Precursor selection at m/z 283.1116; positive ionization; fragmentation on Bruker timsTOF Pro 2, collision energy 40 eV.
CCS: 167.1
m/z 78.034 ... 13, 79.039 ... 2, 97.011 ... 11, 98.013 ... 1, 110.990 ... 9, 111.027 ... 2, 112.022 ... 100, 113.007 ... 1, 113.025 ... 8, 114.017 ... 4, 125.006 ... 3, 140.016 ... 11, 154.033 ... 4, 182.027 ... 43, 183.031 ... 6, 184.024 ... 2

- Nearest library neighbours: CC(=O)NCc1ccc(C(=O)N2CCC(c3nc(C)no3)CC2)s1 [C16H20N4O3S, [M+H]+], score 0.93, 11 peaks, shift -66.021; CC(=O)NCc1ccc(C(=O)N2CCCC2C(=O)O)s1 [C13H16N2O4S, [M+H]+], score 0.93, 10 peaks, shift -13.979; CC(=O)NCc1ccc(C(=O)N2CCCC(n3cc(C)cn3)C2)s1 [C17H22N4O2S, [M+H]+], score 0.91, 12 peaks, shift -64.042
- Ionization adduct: [M+H]+
- Which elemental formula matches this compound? C13H18N2O3S
- Which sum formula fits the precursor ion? C13H19N2O3S+
- Which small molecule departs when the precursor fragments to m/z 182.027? C5H11NO
- Structural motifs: amide, thiophene
- Assigned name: 5-(acetamidomethyl)-N-(oxan-3-yl)thiophene-2-carboxamide
- Annotation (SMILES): CC(=O)NCc1ccc(C(=O)NC2CCCOC2)s1
